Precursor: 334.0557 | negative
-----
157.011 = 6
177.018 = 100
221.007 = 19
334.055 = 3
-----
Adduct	[M-H]-
Formula	C16H14FNO4S
Fragments	177.018 C10H6FS-, 157.011 C10H5S-
Name	4-[5-(2-fluorophenyl)thiophene-2-carbonyl]morpholine-3-carboxylic acid
Smiles	O=C(O)C1COCCN1C(=O)c1ccc(-c2ccccc2F)s1
Instrument	Bruker timsTOF Pro 2
Collision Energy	20/40/60 eV combined
Ccs	192.8
